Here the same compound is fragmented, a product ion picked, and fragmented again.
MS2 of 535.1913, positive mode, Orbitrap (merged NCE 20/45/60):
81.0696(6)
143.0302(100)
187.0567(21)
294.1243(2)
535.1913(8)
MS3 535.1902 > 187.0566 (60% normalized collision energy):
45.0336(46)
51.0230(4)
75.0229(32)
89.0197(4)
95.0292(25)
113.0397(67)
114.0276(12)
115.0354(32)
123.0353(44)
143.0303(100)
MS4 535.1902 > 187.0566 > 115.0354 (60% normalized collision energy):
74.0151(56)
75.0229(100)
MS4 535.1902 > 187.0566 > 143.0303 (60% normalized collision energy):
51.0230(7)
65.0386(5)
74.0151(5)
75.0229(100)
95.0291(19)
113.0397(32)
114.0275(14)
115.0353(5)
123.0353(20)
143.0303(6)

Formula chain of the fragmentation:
C27H25F2N6O4+ -(C18H16N6O2)-> C9H9F2O2+ -(C3H4O2)-> C6H5F2+
C27H25F2N6O4+ -(C18H16N6O2)-> C9H9F2O2+ -(C2H4O)-> C7H5F2O+
Adduct	[M+H]+
Formula	C27H24F2N6O4
Class	Benzopyrazoles / Indazoles
Smiles	COc1cnccc1Nc1nc(-c2nn(Cc3c(F)cc(OCCO)cc3F)c3ccccc23)ncc1OC
